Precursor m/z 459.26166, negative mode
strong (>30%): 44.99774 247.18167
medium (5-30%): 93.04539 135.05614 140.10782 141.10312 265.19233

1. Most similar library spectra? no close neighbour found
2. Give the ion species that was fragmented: [M+HCOO]-
3. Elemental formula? C23H34N4O3
4. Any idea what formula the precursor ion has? C24H35N4O5-
5. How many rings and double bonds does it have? 9
6. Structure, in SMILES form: CC(=O)Nc1ccc(CNC(=O)C2CCC(NC(=O)CC3CCCCC3)CC2)cn1
7. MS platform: Orbitrap ID-X
8. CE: 60% (normalized)
